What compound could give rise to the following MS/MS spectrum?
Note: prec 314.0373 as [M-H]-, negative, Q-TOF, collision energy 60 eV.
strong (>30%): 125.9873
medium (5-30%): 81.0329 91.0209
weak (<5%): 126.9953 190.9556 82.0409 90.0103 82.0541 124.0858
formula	C12H14ClN3O3S
smiles	CC(C)n1ccc(NS(=O)(=O)c2ccc(Cl)c(O)c2)n1
